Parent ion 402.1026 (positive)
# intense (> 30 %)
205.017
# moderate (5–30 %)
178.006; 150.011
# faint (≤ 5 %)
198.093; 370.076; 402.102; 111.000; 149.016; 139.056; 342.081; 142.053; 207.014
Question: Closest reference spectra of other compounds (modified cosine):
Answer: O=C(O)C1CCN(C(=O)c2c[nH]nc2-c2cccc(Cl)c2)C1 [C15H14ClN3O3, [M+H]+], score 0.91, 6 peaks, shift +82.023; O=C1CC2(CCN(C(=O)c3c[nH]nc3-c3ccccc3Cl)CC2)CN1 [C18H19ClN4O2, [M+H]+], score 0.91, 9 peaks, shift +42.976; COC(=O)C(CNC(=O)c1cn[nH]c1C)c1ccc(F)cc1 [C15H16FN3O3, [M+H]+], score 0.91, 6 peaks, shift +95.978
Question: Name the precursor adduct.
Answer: [M+H]+
Question: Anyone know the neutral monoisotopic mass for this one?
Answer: 401.0942
Question: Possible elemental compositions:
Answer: C16H18F3N5S2 (-0.6 ppm), C11H19F4NO10 (+2.0 ppm), C20H17ClFN3O3 (+2.7 ppm), C14H20N5O5PS (+7.6 ppm); 180 CHNOPSFCl formulas within 10 ppm
Question: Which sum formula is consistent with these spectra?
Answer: C20H17ClFN3O3
Question: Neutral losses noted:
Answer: CH4O (methanol) to 370.076
Question: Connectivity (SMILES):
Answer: COC(=O)C(CNC(=O)c1c[nH]nc1-c1ccc(Cl)cc1)c1ccc(F)cc1
Question: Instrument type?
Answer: Bruker timsTOF Pro 2
Question: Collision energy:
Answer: stepped 20/40/60 eV
Question: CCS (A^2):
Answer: 186.3
